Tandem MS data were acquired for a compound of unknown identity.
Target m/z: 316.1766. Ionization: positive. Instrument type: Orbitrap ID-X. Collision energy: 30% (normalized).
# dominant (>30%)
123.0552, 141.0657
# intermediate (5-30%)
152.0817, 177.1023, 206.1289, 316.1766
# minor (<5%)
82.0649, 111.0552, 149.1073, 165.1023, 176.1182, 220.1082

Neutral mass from [M+H]+: 316.1766 - 1.0073 = 315.1693 Da.
How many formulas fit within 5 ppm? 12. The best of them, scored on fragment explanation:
C16H21N5O2 -0.6 ppm, 100%
C11H22ClN9 +2.1 ppm, 60%
C10H27Cl2N7 -3.7 ppm, 56%
C13H22FN5O3 -4.3 ppm, 99%
Assigned: C16H21N5O2; ppm error -0.6; rings + double bonds 9.
Sub-formulas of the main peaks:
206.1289 C11H16N3O+, loss of C5H6N2O
177.1023 C10H13N2O+, loss of C6H9N3O
176.1182 C10H14N3+, loss of C6H8N2O2
152.0817 C7H10N3O+, loss of C9H12N2O
123.0552 C6H7N2O+, loss of C10H15N3O
Substructure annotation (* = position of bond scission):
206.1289 *CC1CCN(C(=O)c2cc(C)nn2C)C1
177.1023 *CCC(C*)COc1ccc(C)nn1
Assigned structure Cc1ccc(OCC2CCN(C(=O)c3cc(C)nn3C)C2)nn1; molecular formula C16H21N5O2.
Stereochemical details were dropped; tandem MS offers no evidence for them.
